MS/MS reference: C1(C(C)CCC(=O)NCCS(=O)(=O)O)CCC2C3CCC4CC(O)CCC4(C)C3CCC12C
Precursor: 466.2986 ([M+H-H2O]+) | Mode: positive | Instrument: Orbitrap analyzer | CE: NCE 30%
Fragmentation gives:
**+++ >30%** 126.0215 [C2H8NO3S+] 323.2737 [C24H35+] 341.2839 [C24H37O+]
**++ 5-30%** 135.1165 [C10H15+] 149.1319 [C11H17+] 163.1478 [C12H19+] 208.0636 [C7H14NO4S+] 466.2984 [C26H44NO4S+]
